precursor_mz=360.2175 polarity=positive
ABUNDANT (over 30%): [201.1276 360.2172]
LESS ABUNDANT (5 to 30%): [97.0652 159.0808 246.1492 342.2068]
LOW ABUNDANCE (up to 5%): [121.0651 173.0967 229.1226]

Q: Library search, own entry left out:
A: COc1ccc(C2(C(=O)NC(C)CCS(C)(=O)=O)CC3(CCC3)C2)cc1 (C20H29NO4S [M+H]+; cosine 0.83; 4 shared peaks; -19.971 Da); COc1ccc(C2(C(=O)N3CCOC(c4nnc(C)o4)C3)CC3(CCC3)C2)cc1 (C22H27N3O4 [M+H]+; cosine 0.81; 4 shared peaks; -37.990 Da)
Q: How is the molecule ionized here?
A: [M+H]+
Q: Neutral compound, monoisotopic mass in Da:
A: 359.2097
Q: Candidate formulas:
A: C13H31ClFN5O3 (+0.8 ppm), C16H32F3NO2S (-1.0 ppm), C21H29NO4 (+1.6 ppm), C18H30FNO5 (-1.6 ppm), C15H31F2NO6 (-4.8 ppm); 30 CHNOPSFCl formulas within 10 ppm
Q: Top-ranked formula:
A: C21H29NO4
Q: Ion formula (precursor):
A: C21H30NO4+
Q: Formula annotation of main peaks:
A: 342.2068 C21H28NO3+; 246.1492 C15H20NO2+; 201.1276 C14H17O+; 159.0808 C11H11O+; 97.0652 C6H9O+
Q: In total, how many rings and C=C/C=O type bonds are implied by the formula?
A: 8
Q: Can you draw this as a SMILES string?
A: COc1ccc(C2(C(=O)NCC3(O)CCOC3C)CC3(CCC3)C2)cc1
Q: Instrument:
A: Bruker timsTOF Pro 2
Q: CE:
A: 20 eV
Q: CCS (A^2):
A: 191.3
